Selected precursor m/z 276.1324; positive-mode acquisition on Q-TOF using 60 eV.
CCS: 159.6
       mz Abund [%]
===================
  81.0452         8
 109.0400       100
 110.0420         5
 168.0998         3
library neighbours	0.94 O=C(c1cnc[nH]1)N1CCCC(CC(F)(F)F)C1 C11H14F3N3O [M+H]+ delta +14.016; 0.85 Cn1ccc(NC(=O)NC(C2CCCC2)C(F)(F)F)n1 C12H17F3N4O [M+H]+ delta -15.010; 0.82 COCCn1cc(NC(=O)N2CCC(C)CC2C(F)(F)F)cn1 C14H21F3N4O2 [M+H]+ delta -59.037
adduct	[M+H]+
candidate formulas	C14H20ClF2N (-0.4 ppm), C12H16F3N3O (+2.1 ppm), C10H13N9O (+3.0 ppm); 15 CHNOPSFCl formulas within 10 ppm
formula	C12H16F3N3O
fragments	168.0998 C7H13F3N+; 109.0400 C5H5N2O+; 81.0452 C4H5N2+
smiles	Cc1c[nH]nc1C(=O)N1CCC(CC(F)(F)F)CC1
name	1-(4-methyl-1H-pyrazole-3-carbonyl)-4-(2,2,2-trifluoroethyl)piperidine
